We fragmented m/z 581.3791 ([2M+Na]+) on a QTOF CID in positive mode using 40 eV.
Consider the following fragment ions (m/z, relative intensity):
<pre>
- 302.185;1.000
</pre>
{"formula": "C15H25N3O2", "smiles": "CCc1cc(CNC(=O)N2CCCC(C)(C)CC2)on1"}
